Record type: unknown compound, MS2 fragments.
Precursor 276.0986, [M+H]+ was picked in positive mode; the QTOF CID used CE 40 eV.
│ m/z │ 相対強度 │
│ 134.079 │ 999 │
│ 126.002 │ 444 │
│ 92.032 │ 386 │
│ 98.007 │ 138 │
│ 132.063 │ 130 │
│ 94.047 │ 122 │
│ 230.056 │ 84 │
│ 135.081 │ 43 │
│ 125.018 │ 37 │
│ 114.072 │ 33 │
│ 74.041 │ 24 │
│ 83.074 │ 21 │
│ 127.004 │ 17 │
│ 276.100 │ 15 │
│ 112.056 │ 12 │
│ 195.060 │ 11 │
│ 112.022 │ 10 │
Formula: C11H15F2N3OS
Smiles: Cc1cc(C(=O)NC2CCN(CC(F)F)C2)ns1
Name: N-[1-(2,2-difluoroethyl)pyrrolidin-3-yl]-5-methyl-1,2-thiazole-3-carboxamide
